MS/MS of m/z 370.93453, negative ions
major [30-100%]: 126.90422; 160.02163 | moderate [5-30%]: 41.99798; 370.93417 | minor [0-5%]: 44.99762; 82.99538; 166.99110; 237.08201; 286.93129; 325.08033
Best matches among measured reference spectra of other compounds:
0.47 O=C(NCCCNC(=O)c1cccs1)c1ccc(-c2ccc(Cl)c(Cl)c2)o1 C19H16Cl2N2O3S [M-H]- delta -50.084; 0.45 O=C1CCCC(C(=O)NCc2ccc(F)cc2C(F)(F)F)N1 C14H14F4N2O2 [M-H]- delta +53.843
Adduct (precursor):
[M-H]-
Which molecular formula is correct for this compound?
C12H9IN2O2S
Formula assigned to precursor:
C12H8IN2O2S-
What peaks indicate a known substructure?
126.90422 = iodide, 41.99798 = cyanate
What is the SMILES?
C(=O)(NNC(=O)c1ccccc1I)c1cccs1
Name:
2-iodo-N'-(2-thienylcarbonyl)benzohydrazide
MS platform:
Orbitrap ID-X
Collision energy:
merged NCE 20/30/60
